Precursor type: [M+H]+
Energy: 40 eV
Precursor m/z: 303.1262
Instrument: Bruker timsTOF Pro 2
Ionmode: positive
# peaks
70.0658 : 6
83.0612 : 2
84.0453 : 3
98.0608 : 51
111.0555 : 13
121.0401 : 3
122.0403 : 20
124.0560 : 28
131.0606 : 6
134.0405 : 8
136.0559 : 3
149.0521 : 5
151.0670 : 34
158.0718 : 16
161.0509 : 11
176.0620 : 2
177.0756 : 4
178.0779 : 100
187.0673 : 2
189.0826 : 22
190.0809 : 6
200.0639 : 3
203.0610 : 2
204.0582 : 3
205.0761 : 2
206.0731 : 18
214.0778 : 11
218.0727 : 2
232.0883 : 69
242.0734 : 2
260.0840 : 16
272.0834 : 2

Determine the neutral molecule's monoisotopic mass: 302.1179. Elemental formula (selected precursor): C15H16FN4O2+. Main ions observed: 232.0883 C12H11FN3O+, 178.0779 C9H9FN3+, 98.0608 C5H8NO+. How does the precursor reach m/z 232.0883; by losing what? C3H5NO. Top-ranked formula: C15H15FN4O2. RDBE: 10. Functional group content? amide, lactam, benzene ring, pyrazole, aryl fluoride. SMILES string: CN1CC(C(=O)Nc2cnn(-c3ccccc3F)c2)CC1=O. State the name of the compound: N-[1-(2-fluorophenyl)-1H-pyrazol-4-yl]-1-methyl-5-oxopyrrolidine-3-carboxamide.
